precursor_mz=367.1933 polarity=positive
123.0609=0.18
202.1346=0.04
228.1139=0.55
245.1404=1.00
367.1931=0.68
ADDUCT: [M+H]+
CANDIDATE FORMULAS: C12H26N6O7 (-0.7 ppm), C21H23FN4O (+1.2 ppm), C11H24F2N10S (-3.8 ppm), C20H28ClFN2O (-3.8 ppm), C21H28F2OS (+8.5 ppm); 56 CHNOPSFCl formulas within 10 ppm
FORMULA: C21H23FN4O
RDBE: 12
SMILES: CC(NC(=O)N1CCC(c2nc3ccccc3[nH]2)CC1)c1ccc(F)cc1
INSTRUMENT: Bruker timsTOF Pro 2
COLLISION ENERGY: 20 eV
CCS: 180.2
